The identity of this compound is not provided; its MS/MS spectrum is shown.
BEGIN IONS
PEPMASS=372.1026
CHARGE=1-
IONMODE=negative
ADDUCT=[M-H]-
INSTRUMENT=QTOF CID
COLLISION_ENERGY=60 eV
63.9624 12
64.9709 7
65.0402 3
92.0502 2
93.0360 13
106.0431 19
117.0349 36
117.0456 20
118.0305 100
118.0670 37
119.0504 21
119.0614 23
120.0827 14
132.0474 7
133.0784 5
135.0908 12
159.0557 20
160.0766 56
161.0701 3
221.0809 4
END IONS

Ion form [M-H]-; neutral M computed as 372.1026 + 1.0073 = 373.1099.
Got 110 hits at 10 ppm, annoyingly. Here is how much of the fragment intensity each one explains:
C18H19N3O4S +0.7 ppm, 100%
C11H19N9O2S2 -1.2 ppm, 100%
C15H20FN3O5S -2.4 ppm, 100%
C13H20ClN7O2S +3.0 ppm, 100%
C12H20N7O3PS +3.4 ppm, 100%
Peak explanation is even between C18H19N3O4S and C11H19N9O2S2. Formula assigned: C18H19N3O4S (+0.7 ppm, RDBE 11).
My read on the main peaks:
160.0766 C10H10NO-, loss of C8H8N2O3S
119.0504 C8H7O-, loss of C10H11N3O3S
118.0670 C8H8N-, loss of C10H10N2O4S
118.0305 C7H4NO-, loss of C11H14N2O3S
117.0349 C8H5O-, loss of C10H13N3O3S
Verdict: CC(=O)Nc1cccc(C(C)NS(=O)(=O)Cc2noc3ccccc23)c1 (formula C18H19N3O4S).
